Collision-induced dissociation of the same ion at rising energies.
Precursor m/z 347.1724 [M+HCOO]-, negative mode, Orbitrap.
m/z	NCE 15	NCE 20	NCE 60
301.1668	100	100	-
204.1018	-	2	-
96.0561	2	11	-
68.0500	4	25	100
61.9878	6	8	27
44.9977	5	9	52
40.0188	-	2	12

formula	C16H22N4O2
smiles	CCn1nncc1C(=O)NC(C)c1ccc(OC(C)C)cc1
name	1-ethyl-N-{1-[4-(propan-2-yloxy)phenyl]ethyl}-1H-1,2,3-triazole-5-carboxamide
